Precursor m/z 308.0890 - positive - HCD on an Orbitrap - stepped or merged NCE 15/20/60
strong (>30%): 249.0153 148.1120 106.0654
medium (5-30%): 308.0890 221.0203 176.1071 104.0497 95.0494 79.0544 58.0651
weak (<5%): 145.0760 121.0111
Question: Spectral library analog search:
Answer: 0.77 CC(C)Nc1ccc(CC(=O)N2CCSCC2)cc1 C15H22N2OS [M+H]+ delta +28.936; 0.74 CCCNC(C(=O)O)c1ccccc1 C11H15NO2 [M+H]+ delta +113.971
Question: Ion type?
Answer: [M+H]+
Question: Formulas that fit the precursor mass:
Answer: C10H14FN3O7 (+0.5 ppm), C10H20ClF2NO3S (-1.1 ppm), C14H17N3OS2 (+1.4 ppm), C13H22ClNOS2 (-4.6 ppm), C13H13F4NO3 (-4.7 ppm); 31 CHNOPSFCl formulas within 5 ppm
Question: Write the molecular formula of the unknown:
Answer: C14H17N3OS2
Question: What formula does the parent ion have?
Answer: C14H18N3OS2+
Question: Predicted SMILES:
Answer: Cc1nnc(SC(C(=O)NC(C)C)c2ccccc2)s1
